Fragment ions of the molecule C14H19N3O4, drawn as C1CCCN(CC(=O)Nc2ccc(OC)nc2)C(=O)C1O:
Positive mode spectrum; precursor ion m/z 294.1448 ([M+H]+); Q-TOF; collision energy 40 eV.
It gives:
114.0917 100
125.0712 21
85.0649 20
142.0867 19
110.0475 13
70.0653 13
96.0813 9
151.0509 6
137.0715 4
67.0543 3
170.0813 2
CCS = 171.4
